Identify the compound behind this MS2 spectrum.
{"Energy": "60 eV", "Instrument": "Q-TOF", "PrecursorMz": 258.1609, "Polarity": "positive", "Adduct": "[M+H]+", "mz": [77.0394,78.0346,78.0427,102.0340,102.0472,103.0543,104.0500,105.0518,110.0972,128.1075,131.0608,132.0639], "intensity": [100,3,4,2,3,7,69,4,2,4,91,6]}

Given [M+H]+, one obtains M = 258.1609 - 1.0073 = 257.1536 Da.
Mass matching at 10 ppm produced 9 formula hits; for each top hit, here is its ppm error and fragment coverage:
C12H20FN3O2 -1.3 ppm, 39%
C15H19N3O +3.2 ppm, 95%
C13H24NO2P -3.3 ppm, 38%
C8H16FN9 +9.2 ppm, 64%
C12H23N3OS -10.0 ppm, 37%
On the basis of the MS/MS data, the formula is C15H19N3O (+3.2 ppm; 8 rings and double bonds).
Interpreting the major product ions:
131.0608 C8H7N2+, loss of C7H13NO
128.1075 C7H14NO+, loss of C8H6N2
78.0346 C5H4N+, loss of C10H16N2O
77.0394 C6H5+, loss of C9H15N3O; phenyl
Bond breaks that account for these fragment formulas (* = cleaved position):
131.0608 *Cc1n[nH]c2ccccc12
128.1075 *N1CCCC2COCC21
With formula C15H19N3O, the structure that explains the spectrum is c1ccc2c(CN3CCCC4COCC43)n[nH]c2c1.
Stereochemistry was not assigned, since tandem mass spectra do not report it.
